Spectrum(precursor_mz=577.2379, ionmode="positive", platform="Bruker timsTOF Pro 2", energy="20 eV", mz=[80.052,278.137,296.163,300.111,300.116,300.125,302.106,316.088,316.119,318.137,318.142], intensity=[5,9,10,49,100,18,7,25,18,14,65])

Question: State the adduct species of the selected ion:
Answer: [2M+Na]+
Question: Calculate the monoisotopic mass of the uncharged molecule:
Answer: 277.1249
Question: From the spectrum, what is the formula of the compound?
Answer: C14H19N3OS
Question: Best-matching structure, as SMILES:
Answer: Cc1ccsc1CNC(=O)Cc1c(C)nn(C)c1C
